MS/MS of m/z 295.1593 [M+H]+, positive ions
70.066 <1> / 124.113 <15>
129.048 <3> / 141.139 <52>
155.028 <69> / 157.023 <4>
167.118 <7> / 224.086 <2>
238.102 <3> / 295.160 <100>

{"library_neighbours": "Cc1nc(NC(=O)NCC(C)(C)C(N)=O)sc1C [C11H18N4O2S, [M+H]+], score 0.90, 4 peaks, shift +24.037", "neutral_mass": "294.1514", "candidate_formulas": "C14H22N4OS (+2.0 ppm), C9H17F3N8 (-2.7 ppm), C10H22N4O6 (-6.5 ppm), C11H26N4OS2 (-9.5 ppm); 20 CHNOPSFCl formulas within 10 ppm", "formula": "C14H22N4OS", "precursor_ion": "C14H23N4OS+", "groups": "amide, tertiary amine, piperidine", "smiles": "C(=O)(NC1CCN(C2CC2)CC1)c1c(C)nsc1NC", "name": "N-(1-cyclopropylpiperidin-4-yl)-3-methyl-5-(methylamino)-1,2-thiazole-4-carboxamide", "instrument": "Bruker timsTOF Pro 2", "collision_energy": "20 eV", "ccs": "169.1"}
